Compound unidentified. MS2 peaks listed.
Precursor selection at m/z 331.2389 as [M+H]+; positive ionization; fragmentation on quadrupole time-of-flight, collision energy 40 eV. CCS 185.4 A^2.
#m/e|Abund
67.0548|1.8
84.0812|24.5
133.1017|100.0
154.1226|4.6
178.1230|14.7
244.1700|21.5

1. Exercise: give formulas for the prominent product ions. 244.1700 C16H22NO+; 178.1230 C11H16NO+; 154.1226 C9H16NO+; 133.1017 C10H13+; 84.0812 C5H10N+
2. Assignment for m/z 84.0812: C5H10N+
3. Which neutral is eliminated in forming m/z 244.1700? C4H9NO
4. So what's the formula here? C20H30N2O2
5. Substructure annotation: amide; alcohol; tertiary amine; benzene ring; pyrrolidine
6. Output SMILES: c1(CC(=O)NC2CCCC2N2CCC(O)C2)c(C)cc(C)cc1C
